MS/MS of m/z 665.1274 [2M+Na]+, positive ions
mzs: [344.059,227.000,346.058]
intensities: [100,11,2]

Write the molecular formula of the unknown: C16H11N5OS
Compound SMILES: Cc1ccc(-c2nnc(Sc3ccc4nccnc4n3)o2)cc1
Instrument: Bruker timsTOF Pro 2
CE: stepped 20/40/60 eV
Collision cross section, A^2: 241.6
